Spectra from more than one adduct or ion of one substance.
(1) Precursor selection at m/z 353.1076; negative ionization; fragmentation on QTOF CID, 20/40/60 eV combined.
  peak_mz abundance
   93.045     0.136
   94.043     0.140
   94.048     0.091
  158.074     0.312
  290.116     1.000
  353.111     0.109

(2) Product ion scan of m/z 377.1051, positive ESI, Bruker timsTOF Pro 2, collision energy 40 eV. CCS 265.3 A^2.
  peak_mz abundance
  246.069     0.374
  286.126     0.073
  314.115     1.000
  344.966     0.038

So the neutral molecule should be 354.1149 from 353.1076 as [M-H]-, 354.1159 from 377.1051 as [M+Na]+.
Chemical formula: C18H18N4O2S
Q: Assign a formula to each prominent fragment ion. from the [M-H]- precursor, 290.116 C17H14N4O-; 158.074 C9H8N3-; 93.045 C5H5N2-
Enter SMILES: Cc1c(C(=O)Nc2cccc(CS(C)=O)c2)cnn1-c1ccccn1
